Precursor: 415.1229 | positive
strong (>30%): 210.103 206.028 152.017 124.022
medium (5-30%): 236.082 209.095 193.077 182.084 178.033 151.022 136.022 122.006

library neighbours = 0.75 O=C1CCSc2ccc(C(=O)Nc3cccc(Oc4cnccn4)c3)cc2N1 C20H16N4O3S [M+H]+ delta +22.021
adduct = [M+H]+
formula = C23H18N4O2S
fragments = 210.103 C13H12N3+, 206.028 C10H8NO2S+, 178.033 C9H8NOS+, 152.017 C7H6NOS+, 151.022 C8H7OS+, 136.022 C7H6NS+, 124.022 C6H6NS+, 122.006 C6H4NS+
name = N-[3-(1H-1,3-benzodiazol-2-yl)phenyl]-4-oxo-2,3,4,5-tetrahydro-1,5-benzothiazepine-7-carboxamide
smiles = O=C1CCSc2ccc(C(=O)Nc3cccc(-c4nc5ccccc5[nH]4)c3)cc2N1
instrument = Bruker timsTOF Pro 2
collision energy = 60 eV
ccs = 214.9
